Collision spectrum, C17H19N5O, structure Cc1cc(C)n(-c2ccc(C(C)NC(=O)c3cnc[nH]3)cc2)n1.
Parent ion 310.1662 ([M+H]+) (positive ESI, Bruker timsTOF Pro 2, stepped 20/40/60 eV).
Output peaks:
peak_mz,RA %
242.1479,62
224.1076,5
199.1230,100
181.0770,5
154.0670,35
143.0734,49
142.0181,5
95.0254,40
Collision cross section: 253.3
